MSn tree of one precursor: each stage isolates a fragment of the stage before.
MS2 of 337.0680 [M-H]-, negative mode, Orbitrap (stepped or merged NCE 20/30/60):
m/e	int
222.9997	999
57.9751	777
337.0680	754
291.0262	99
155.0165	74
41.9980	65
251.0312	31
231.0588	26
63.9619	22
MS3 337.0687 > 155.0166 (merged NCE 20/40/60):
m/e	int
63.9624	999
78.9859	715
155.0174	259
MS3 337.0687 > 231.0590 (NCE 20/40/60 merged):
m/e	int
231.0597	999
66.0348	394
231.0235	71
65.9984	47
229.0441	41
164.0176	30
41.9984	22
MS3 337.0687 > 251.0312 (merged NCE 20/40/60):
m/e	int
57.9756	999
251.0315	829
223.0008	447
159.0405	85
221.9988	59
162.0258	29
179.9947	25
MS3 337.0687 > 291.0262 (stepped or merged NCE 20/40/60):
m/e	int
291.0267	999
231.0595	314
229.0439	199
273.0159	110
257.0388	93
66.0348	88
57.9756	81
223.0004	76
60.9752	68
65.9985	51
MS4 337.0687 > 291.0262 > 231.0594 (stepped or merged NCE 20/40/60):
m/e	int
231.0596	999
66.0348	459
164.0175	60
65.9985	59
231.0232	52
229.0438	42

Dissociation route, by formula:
C15H17N2O3S2- -(C4H6O2)-> C11H11N2OS2-
C15H17N2O3S2- -(C2H6O)-> C13H11N2O2S2- -(COS)-> C12H11N2OS-
1. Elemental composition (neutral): C15H18N2O3S2
2. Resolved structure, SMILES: O=c1[nH]c(SCCCC(=O)OCC)nc2sc3c(c12)CCC3
